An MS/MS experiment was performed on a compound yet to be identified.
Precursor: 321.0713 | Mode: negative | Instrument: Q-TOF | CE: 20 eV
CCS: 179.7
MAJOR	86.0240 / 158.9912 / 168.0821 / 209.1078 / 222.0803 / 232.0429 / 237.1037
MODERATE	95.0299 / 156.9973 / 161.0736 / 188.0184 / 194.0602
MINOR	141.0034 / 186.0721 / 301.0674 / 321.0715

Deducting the [M-H]- adduct from the precursor gives 321.0713 + 1.0073 = 322.0786 Da.
Candidates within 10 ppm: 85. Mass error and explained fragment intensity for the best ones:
C15H15FN2O3S -0.5 ppm, 100%
C10H16ClFN6OS +2.1 ppm, 100%
C9H16FN6O2PS +2.7 ppm, 100%
The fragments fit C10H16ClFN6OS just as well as C15H15FN2O3S, but the true formula is C15H15FN2O3S (-0.5 ppm, RDBE 9).
Going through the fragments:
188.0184 C7H7FNO2S-, loss of C8H7NO
95.0299 C6H4F-, loss of C9H10N2O3S
Taken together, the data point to N(C(=O)CN(C)S(=O)(=O)c1ccccc1F)c1ccccc1 (C15H15FN2O3S).
